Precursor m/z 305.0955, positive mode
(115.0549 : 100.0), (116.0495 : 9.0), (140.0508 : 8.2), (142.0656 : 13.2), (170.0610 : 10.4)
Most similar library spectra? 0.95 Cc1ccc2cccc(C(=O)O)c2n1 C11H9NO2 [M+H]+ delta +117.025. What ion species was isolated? [M+H]+. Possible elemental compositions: C15H16N2O3S (+0.2 ppm), C10H17ClN6OS (+3.0 ppm), C20H13FO2 (-5.7 ppm), C12H15ClF2N4O (-6.6 ppm), C12H18Cl2N4O (+8.1 ppm); 60 CHNOPSFCl formulas within 10 ppm. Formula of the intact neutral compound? C15H16N2O3S. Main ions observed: 170.0610 C11H8NO+; 142.0656 C10H8N+; 140.0508 C10H6N+. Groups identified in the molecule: amide; sulfone; benzene ring. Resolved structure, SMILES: O=C(NC1CCS(=O)(=O)C1)c1c[nH]cc1-c1ccccc1. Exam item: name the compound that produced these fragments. N-(1,1-dioxo-1lambda6-thiolan-3-yl)-4-phenyl-1H-pyrrole-3-carboxamide. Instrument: Bruker timsTOF Pro 2. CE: 60 eV. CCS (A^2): 241.6.
